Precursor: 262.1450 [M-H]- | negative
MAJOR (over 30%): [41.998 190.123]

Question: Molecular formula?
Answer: C15H21NO3
Question: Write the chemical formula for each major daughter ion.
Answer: 190.123 C12H16NO-; 41.998 CNO-
Question: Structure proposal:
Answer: CCc1ccc(C(=O)N(CCC(=O)O)C(C)C)cc1
Question: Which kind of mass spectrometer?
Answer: Orbitrap ID-X
Question: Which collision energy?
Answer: NCE 60
